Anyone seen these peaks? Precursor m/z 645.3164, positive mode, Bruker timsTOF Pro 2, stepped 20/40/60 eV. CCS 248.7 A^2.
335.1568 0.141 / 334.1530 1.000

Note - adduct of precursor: [2M+Na]+. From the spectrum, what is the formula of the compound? C18H21N3O2. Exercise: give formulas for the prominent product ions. 334.1530 C18H21N3NaO2+.
